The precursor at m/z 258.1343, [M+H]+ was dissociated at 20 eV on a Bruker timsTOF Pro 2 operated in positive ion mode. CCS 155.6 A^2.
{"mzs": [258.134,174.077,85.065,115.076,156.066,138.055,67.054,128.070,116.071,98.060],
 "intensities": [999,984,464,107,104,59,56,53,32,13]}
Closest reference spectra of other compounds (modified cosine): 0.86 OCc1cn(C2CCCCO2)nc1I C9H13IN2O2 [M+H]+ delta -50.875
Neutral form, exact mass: 257.1263
What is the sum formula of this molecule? C12H19NO5
Suggested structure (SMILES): C(OCC1CCCO1)C(=O)N1CCC(C(=O)O)C1
